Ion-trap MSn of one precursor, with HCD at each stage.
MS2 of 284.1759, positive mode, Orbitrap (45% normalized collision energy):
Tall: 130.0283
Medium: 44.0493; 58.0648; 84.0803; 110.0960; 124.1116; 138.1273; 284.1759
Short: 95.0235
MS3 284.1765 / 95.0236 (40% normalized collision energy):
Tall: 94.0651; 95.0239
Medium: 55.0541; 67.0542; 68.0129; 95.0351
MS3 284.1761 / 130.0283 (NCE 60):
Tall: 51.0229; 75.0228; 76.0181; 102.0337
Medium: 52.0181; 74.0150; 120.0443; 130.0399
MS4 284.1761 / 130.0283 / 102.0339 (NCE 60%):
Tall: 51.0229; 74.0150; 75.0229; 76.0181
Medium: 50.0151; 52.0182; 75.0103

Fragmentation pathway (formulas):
C17H22N3O+, minus C9H18N2 gives C8H4NO+, minus CO gives C7H4N+
Q: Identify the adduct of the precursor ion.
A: [M+H]+
Q: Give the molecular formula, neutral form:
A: C17H21N3O
Q: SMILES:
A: C1CN(C(=O)c2cccc(C#N)c2)CC2CCCN(C)C12
